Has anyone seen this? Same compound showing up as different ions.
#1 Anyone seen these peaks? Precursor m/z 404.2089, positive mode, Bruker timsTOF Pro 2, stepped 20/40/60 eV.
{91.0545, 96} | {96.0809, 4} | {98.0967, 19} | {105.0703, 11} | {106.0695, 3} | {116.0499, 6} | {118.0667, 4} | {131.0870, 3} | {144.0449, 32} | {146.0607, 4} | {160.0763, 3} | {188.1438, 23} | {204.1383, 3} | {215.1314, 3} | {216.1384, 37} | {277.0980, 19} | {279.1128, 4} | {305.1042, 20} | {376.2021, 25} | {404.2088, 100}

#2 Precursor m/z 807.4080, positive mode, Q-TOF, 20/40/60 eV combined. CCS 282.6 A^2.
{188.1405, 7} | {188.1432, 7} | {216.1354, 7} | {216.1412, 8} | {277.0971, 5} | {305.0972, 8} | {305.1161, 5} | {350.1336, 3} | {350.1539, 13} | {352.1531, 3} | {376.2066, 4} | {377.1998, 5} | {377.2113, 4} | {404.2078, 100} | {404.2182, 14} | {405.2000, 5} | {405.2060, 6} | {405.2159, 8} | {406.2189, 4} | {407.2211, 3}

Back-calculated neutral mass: 403.2016 from 404.2089 as [M+H]+; 403.2004 from 807.4080 as [2M+H]+.
Q: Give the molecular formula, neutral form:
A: C23H25N5O2
Q: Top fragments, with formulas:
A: from the [M+H]+ precursor, 305.1042 C17H13N4O2+; 216.1384 C14H18NO+; 188.1438 C13H18N+; 144.0449 C9H6NO+; 91.0545 C7H7+
Q: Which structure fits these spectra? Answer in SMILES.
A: O=C(NCc1ccc(C(=O)N2CCCCCC2)cc1)c1ccc(-n2ccnn2)cc1
